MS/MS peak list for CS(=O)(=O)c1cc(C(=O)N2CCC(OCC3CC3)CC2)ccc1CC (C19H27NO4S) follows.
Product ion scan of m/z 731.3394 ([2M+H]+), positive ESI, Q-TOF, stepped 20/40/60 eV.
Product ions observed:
intense [30-100%]: m/z 211.0428 [C10H11O3S+] / 312.1271 [C15H22NO4S+] / 366.1742 [C19H28NO4S+]
moderate [5-30%]: m/z 294.1162 [C15H20NO3S+]
CCS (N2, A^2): 276.7
